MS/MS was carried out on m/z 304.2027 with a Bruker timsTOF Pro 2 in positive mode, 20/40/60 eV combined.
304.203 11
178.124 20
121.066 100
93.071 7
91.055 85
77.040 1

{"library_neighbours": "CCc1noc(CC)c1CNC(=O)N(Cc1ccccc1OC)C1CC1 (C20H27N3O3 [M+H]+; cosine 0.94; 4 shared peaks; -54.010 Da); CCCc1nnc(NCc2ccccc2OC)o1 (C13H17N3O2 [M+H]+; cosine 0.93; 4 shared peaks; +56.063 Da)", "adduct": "[M+H]+", "candidate_formulas": "C14H26FN3O3 (-1.3 ppm), C17H25N3O2 (+2.5 ppm), C15H30NO3P (-3.0 ppm), C12H26ClN7 (+5.3 ppm), C14H29N3O2S (-8.7 ppm); 10 CHNOPSFCl formulas within 10 ppm", "formula": "C17H25N3O2", "diagnostic_ions": "91.055 = benzyl/tropylium", "rdbe": "7", "smiles": "c1(C(C)(C)C)nc(C(C)(C)NCc2ccccc2OC)no1"}
